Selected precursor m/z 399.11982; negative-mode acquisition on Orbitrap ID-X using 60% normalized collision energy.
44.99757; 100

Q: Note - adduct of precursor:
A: [M+HCOO]-
Q: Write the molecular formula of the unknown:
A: C19H18N2O5
Q: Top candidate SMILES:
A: Cc1noc2cc(OCC(O)COc3ccc4c(C)noc4c3)ccc12
